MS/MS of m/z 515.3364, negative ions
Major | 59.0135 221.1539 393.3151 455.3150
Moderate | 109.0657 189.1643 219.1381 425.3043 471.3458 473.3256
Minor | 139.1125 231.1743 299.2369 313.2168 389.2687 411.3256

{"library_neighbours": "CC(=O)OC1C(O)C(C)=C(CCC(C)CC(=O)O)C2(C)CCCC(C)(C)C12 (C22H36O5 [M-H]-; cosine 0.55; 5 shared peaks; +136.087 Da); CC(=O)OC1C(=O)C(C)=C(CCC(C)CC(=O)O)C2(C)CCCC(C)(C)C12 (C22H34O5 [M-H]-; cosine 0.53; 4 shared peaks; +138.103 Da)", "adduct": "[M-H]-", "formula": "C31H48O6", "neutral_losses": "C2H2O (ketene) to 473.3256, C2H4O2 (acetic acid) to 455.3150", "diagnostic_ions": "59.0135 = acetate or sugar cross-ring ion", "class": "Lipids and lipid-like molecules > Steroids and steroid derivatives > Steroid esters", "name": "fusidic acid", "smiles": "CC(=O)OC1CC2(C)C(CC(O)C3C4(C)CCC(O)C(C)C4CCC32C)C1=C(CCC=C(C)C)C(=O)O", "instrument": "Orbitrap ID-X", "collision_energy": "NCE 30"}
